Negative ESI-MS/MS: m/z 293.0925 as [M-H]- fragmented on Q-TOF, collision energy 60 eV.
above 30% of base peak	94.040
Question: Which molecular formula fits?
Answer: C12H15ClN6O
Question: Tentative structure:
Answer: CC(C)c1ncc(Cl)c(C(=O)NC(C)c2nc[nH]n2)n1
